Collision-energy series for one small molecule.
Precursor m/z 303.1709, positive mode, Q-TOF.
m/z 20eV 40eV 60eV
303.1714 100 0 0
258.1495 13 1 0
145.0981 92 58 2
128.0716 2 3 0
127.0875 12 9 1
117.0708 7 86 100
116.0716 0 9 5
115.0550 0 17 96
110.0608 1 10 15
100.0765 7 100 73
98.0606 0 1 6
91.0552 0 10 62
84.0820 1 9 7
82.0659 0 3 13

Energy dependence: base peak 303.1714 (C17H23N2O3+) at low CE -> 117.0708 (C9H9+) at high CE.
Adduct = [M+H]+
Fragments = 258.1495 C16H20NO2+, 145.0981 C6H13N2O2+, 127.0875 C6H11N2O+, 117.0708 C9H9+, 115.0550 C9H7+, 110.0608 C6H8NO+, 100.0765 C5H10NO+, 91.0552 C7H7+
Formula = C17H22N2O3
Name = 3-hydroxy-1-(5-phenylpent-4-enoyl)piperidine-3-carboxamide
Smiles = NC(=O)C1(O)CCCN(C(=O)CCC=Cc2ccccc2)C1
